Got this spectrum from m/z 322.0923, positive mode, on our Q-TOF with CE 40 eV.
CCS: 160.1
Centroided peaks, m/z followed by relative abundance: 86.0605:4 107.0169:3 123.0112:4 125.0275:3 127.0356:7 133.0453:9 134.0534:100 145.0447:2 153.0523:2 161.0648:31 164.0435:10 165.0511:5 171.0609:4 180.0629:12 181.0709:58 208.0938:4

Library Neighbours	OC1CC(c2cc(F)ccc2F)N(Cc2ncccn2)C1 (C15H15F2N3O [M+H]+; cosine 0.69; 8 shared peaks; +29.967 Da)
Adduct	[M+H]+
Neutral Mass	321.0846
Formula	C13H17F2NO4S
Name	5-(2,5-difluorophenyl)-1-(2-methoxyethanesulfonyl)pyrrolidin-3-ol
Smiles	COCCS(=O)(=O)N1CC(O)CC1c1cc(F)ccc1F
